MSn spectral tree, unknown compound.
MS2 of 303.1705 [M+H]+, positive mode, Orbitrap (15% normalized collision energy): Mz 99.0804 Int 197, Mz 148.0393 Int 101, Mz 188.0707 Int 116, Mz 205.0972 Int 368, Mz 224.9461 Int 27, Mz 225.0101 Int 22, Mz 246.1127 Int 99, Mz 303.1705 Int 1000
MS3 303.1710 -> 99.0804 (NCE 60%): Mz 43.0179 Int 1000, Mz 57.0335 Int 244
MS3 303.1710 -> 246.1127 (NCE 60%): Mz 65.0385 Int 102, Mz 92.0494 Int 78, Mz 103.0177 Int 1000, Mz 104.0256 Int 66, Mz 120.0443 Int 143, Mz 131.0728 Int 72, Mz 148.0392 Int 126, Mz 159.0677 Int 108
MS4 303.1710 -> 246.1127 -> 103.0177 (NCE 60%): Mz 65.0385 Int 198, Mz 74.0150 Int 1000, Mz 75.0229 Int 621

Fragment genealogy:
C17H23N2O3+ -(C11H12N2O2)-> C6H11O+
C17H23N2O3+ -(C3H7N)-> C14H16NO3+ -(C7H13NO2)-> C7H3O+
Q: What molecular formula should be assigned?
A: C17H22N2O3
Q: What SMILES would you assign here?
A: CC1(NC(=O)c2ccc(C(=O)NC3CC3)cc2)CCCOC1
